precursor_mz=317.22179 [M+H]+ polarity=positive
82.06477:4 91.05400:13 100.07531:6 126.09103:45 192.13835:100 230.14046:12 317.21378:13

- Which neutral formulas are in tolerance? C9H26F2N8O2 (-0.5 ppm), C14H29ClN6 (+0.9 ppm), C19H28N2O2 (-1.8 ppm), C12H25FN8O (+3.1 ppm); 6 CHNOPSFCl formulas within 5 ppm
- Anyone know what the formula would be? C19H28N2O2
- Assigned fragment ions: 230.14046 C14H18N2O+; 192.13835 C12H18NO+; 126.09103 C7H12NO+; 100.07531 C5H10NO+; 91.05400 C7H7+
- Which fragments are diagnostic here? 91.05400 = benzyl/tropylium
- Structure, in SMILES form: C1CNCC1CCC(=O)N1CCC(COCc2ccccc2)C1
- Instrument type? Orbitrap ID-X
- Which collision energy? 30% (normalized)
